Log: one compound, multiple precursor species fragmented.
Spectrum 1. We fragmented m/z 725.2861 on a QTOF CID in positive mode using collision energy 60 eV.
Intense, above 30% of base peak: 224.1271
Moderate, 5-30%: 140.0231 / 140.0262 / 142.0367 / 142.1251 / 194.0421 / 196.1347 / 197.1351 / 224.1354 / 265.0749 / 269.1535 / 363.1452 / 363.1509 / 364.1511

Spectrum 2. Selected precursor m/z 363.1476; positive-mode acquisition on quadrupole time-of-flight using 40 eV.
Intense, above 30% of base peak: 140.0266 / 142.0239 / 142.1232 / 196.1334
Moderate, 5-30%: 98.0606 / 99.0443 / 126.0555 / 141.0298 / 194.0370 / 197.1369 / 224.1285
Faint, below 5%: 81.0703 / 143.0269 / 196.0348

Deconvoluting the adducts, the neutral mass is 362.1394 from 725.2861 as [2M+H]+; 362.1403 from 363.1476 as [M+H]+.
1. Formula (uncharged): C19H23ClN2O3
2. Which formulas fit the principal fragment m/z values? from the [M+H]+ precursor, 224.1285 C12H18NO3+; 196.1334 C11H18NO2+; 194.0370 C10H9ClNO+; 142.1232 C8H16NO+; 140.0266 C7H7ClN+
3. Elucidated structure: c1(Cl)ccc(N2CC(C(=O)N3CCOC4CCCCC43)CC2=O)cc1
